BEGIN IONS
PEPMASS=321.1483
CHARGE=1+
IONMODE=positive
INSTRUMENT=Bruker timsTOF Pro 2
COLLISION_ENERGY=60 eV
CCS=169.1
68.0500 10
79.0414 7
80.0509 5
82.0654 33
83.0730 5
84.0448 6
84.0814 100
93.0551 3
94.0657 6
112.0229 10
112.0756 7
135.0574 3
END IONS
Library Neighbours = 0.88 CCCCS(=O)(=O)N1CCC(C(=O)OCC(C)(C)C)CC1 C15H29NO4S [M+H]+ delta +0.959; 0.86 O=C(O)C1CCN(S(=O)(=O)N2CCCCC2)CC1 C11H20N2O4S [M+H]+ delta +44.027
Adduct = [M+H]+
Neutral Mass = 320.1406
Candidate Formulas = C13H24N2O5S (+1.3 ppm), C8H19F3N6O4 (-3.0 ppm), C14H17FN6O2 (+4.1 ppm), C15H25ClO5 (+6.2 ppm); 44 CHNOPSFCl formulas within 10 ppm
Formula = C13H24N2O5S
Groups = carboxylic acid; amide; sulfonamide; piperidine
Smiles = CCCCS(=O)(=O)N1CCC(C(=O)NCCC(=O)O)CC1
